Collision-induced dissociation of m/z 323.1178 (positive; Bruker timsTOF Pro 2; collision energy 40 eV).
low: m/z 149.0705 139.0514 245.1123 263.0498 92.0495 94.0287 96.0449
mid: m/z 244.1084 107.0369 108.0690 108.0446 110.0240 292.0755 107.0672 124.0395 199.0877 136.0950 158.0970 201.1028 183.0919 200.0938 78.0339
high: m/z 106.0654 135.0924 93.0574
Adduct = [M+H]+
Candidate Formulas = C14H18N4O3S (+1.7 ppm), C11H19FN4O4S (-1.8 ppm), C14H15FN4O4 (+8.7 ppm); 60 CHNOPSFCl formulas within 10 ppm
Formula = C14H18N4O3S
Precursor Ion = C14H19N4O3S+
Fragments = 292.0755 C13H14N3O3S+; 199.0877 C12H11N2O+; 135.0924 C8H11N2+; 108.0690 C6H8N2+; 108.0446 C6H6NO+; 106.0654 C7H8N+; 93.0574 C6H7N+; 78.0339 C5H4N+
Groups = amide; sulfonamide; pyridine
Smiles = CNS(=O)(=O)c1cc(C(=O)NCCc2cccnc2)n(C)c1
